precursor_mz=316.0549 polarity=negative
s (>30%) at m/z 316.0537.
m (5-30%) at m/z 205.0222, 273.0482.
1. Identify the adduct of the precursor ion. [M-H]-
2. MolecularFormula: C12H10F3N3O4
3. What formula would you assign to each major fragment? 273.0482 C11H8F3N2O3-
4. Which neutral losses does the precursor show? CHNO (isocyanic acid) to 273.0482
5. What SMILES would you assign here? CC1(C)NC(=O)N(c2ccc([N+](=O)[O-])c(C(F)(F)F)c2)C1=O
6. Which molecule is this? nilutamide
7. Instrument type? Orbitrap ID-X
8. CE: NCE 20
